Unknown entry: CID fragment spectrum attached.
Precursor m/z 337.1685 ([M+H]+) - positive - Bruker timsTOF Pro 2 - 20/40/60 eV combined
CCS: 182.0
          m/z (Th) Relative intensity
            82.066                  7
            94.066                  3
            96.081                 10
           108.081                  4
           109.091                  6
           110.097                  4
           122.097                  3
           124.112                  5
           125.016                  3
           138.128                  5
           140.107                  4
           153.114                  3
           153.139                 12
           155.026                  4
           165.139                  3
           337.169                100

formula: C18H25ClN2O2
smiles: Cc1ccc(Cl)cc1OCC(=O)N1CC2(CCNCC2)CC1C
